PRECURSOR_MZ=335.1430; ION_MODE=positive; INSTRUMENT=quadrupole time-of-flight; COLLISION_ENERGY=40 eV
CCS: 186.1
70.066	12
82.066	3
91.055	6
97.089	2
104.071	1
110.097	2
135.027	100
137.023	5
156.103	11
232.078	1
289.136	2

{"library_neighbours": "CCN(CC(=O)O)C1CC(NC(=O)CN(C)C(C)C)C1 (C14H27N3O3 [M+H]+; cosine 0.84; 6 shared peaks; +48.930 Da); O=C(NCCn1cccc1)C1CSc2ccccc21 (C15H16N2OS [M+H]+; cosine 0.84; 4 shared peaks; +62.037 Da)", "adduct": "[M+H]+", "neutral_mass": "334.1351", "formula": "C17H22N2O3S", "precursor_ion": "C17H23N2O3S+", "fragments": "156.103 C8H14NO2+; 135.027 C8H7S+; 91.055 C7H7+; 70.066 C4H8N+", "smiles": "CCN(CC(=O)O)C1CC(NC(=O)C2CSc3ccccc32)C1"}
